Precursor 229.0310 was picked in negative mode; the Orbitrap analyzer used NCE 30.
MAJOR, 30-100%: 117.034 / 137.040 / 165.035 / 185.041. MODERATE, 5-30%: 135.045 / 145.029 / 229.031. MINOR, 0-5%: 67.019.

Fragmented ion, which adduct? [M-H]-
Chemical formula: C10H8F2O4
Candidate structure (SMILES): O=C(O)C1Cc2ccc(OC(F)F)cc2O1
